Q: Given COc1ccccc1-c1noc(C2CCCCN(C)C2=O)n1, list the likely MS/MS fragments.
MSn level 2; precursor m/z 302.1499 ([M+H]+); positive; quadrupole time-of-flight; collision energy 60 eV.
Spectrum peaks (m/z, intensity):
short	108.081 [C7H10N+]; 79.054 [C6H7+]; 96.081 [C6H10N+]; 69.070 [C5H9+]
medium	98.097 [C6H12N+]; 82.065 [C5H8N+]; 126.092 [C7H12NO+]; 95.050 [C6H7O+]
tall	84.081 [C5H10N+]
CCS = 166.8
